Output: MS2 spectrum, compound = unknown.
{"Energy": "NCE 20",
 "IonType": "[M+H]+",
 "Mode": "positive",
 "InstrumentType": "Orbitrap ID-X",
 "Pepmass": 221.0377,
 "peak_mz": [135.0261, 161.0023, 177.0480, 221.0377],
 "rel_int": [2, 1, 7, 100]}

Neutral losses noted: CO2 (carbon dioxide) to 177.0480
Formula: C10H8N2O2S
Give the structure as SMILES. Nc1nc(-c2ccc(C(=O)O)cc2)cs1
